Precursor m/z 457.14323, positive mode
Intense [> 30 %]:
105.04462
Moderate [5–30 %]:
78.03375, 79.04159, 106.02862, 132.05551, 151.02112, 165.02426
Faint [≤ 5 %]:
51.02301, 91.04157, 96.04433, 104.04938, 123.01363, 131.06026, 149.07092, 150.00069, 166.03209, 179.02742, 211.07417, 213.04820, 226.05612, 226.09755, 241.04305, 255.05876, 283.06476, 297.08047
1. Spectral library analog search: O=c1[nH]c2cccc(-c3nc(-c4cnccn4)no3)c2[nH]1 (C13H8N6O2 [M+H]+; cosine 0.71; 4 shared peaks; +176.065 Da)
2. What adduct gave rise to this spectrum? [M+H]+
3. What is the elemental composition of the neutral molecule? C24H20N6O2S
4. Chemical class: Azoles / Oxadiazoles
5. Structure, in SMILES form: n1oc(CSc2nnc(-c3ccncc3)n2-c2ccc(OC)cc2)nc1-c1ccc(C)cc1
6. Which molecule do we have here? JW74
7. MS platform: Orbitrap ID-X
8. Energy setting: NCE 60
